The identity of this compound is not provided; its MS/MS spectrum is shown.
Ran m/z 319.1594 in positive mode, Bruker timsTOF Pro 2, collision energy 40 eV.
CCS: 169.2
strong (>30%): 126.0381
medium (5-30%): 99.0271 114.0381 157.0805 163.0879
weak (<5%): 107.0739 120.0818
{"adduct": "[M+H]+", "formula": "C16H22N4OS", "groups": "urea; pyridine; thiazole", "smiles": "CCc1cnc(CN(C)C(=O)NCCc2ccc(C)nc2)s1"}
